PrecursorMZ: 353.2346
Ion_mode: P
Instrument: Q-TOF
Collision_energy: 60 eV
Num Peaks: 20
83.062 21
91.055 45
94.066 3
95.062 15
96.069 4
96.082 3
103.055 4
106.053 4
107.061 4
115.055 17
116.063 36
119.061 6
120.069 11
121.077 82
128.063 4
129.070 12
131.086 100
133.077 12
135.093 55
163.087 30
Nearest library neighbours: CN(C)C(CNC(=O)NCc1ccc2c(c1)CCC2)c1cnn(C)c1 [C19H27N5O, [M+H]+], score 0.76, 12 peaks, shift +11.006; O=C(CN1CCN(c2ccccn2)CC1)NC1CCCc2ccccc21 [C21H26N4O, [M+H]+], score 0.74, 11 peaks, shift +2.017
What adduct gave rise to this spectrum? [M+H]+
Formula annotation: C21H28N4O
Report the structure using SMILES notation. CN1C(=O)CCC(CNCc2cccc(C3CC3)c2)C1c1nccn1C
What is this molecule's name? (5R,6S)-5-({[(3-cyclopropylphenyl)methyl]amino}methyl)-1-methyl-6-(1-methyl-1H-imidazol-2-yl)piperidin-2-one
